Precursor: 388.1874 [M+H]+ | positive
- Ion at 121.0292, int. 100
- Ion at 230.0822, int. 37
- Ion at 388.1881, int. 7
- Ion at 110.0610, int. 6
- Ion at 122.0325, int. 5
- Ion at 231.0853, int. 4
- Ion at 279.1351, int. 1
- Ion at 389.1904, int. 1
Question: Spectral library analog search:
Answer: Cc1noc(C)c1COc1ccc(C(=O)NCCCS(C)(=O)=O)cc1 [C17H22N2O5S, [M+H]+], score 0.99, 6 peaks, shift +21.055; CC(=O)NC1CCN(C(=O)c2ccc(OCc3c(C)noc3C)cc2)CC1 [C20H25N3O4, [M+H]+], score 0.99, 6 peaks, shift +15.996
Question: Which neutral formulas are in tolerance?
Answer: C20H25N3O5 (+1.8 ppm), C11H30N7O4PS (-4.2 ppm), C18H22FN7O2 (-4.6 ppm); 81 CHNOPSFCl formulas within 10 ppm
Question: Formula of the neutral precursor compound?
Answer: C20H25N3O5
Question: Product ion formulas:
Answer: 230.0822 C13H12NO3+, 121.0292 C7H5O2+, 110.0610 C6H8NO+
Question: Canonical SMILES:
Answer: COC(=O)N1CCC(NC(=O)c2ccc(OCc3c(C)noc3C)cc2)CC1
Question: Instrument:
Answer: Bruker timsTOF Pro 2
Question: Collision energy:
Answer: 20 eV
Question: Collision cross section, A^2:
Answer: 193.7
